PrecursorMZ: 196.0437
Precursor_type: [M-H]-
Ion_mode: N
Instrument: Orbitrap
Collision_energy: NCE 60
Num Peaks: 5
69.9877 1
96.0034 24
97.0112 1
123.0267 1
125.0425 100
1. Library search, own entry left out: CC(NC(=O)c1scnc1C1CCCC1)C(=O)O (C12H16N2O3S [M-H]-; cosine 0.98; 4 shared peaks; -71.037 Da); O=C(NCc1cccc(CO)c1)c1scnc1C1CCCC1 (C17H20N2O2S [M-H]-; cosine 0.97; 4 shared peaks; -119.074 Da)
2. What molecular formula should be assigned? C9H11NO2S
3. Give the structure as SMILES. O=C(O)c1scnc1C1CCCC1
